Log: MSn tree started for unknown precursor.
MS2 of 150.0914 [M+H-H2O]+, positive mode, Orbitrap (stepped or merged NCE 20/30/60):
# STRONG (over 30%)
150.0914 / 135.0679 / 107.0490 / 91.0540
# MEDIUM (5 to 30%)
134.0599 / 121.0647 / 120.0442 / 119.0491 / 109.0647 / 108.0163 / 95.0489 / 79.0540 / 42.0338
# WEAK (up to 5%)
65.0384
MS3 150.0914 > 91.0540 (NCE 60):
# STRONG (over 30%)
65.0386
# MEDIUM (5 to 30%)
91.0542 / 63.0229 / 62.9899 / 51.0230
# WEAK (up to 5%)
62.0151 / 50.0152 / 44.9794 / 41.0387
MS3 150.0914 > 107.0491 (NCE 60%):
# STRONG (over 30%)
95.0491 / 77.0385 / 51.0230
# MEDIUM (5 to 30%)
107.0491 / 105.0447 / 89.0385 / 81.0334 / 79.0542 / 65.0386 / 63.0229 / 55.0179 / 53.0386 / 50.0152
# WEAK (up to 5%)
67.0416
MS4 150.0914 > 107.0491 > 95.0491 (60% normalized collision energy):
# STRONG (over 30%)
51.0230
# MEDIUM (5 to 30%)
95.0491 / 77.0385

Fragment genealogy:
C9H12NO+ -(C2H5NO)-> C7H7+
C9H12NO+ -(C2H5N)-> C7H7O+ -(C)-> C6H7O+
- Provide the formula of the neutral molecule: C9H13NO2
- What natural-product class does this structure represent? Alkaloids / Tyrosine alkaloids / Phenylethylamines
- SMILES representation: CNCC(O)c1ccc(O)cc1
- Exam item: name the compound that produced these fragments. (-)-Synephrine
- Organism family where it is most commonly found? Rutaceae
